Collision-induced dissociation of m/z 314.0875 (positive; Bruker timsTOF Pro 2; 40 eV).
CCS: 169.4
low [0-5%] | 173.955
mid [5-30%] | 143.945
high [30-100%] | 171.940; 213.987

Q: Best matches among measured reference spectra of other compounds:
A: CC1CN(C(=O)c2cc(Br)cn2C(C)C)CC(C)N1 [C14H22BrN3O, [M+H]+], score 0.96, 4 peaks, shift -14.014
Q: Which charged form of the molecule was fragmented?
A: [M+H]+
Q: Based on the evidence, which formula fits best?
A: C13H20BrN3O
Q: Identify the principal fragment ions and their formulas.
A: 213.987 C8H9BrNO+, 171.940 C5H3BrNO+, 143.945 C4H3BrN+
Q: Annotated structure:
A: CC1CNCCN1C(=O)c1cc(Br)cn1C(C)C
Q: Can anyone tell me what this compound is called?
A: 1-[4-bromo-1-(propan-2-yl)-1H-pyrrole-2-carbonyl]-2-methylpiperazine
